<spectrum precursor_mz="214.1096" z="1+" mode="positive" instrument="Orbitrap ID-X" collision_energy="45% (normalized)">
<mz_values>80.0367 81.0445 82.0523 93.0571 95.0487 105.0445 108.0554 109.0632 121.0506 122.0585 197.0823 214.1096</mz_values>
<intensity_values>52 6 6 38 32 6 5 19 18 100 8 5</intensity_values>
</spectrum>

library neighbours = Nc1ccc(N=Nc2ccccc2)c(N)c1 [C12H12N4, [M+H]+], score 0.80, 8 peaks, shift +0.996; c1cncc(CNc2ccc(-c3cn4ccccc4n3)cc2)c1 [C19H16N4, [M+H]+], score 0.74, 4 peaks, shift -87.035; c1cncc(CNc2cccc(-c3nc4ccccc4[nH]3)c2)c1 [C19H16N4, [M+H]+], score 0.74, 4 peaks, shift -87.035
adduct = [M+H]+
formula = C11H11N5
class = Aminopyridines and derivatives
smiles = Nc1ccc(N=Nc2ccccc2)c(N)n1
name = phenazopyridine
